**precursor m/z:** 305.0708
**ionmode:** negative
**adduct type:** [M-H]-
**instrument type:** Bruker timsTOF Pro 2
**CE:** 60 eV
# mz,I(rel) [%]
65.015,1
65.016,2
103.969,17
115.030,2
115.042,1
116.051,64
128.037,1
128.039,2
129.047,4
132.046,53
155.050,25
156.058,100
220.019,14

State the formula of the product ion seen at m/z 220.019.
C9H6N3O2S-
Which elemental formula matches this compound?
C13H14N4O3S
Which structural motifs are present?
aniline nitrogen, nitrile, sulfonamide, benzene ring
Which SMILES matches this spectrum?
CCCc1nnc(NS(=O)(=O)c2cccc(C)c2C#N)o1
